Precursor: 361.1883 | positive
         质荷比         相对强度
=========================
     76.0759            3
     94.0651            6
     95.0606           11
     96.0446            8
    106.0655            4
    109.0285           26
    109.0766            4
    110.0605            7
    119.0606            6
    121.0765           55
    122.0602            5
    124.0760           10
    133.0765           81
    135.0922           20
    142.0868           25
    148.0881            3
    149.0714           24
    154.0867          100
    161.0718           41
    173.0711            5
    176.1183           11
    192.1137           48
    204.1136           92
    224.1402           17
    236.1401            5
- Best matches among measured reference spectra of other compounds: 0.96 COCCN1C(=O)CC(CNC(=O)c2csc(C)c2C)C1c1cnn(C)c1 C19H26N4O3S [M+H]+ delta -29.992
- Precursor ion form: [M+H]+
- Which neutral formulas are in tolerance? C16H29N2O5P (-1.1 ppm), C18H24N4O4 (+3.5 ppm), C18H25ClN6 (-5.3 ppm), C12H29FN4O5S (-9.0 ppm); 57 CHNOPSFCl formulas within 10 ppm
- From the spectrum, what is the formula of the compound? C18H24N4O4
- What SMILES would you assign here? COCCN1C(=O)CC(CNC(=O)c2cocc2C)C1c1cnn(C)c1
- Which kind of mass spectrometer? Bruker timsTOF Pro 2
- CE: 40 eV
- CCS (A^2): 184.4
